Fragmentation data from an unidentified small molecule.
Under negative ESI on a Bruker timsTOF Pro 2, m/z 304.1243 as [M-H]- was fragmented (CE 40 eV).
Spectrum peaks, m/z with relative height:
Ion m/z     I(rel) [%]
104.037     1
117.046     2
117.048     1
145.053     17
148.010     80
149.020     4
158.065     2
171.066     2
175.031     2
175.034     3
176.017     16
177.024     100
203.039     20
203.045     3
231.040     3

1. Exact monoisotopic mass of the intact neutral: 305.1310
2. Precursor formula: C14H18N5OS-
3. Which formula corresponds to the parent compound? C14H19N5OS
4. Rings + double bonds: 8
5. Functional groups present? amide, thioether, pyridine
6. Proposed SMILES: CCN(CC)C(=O)C(C)Sc1n[nH]c(-c2ccccn2)n1
7. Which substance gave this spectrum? N,N-diethyl-2-{[5-(pyridin-2-yl)-1H-1,2,4-triazol-3-yl]sulfanyl}propanamide
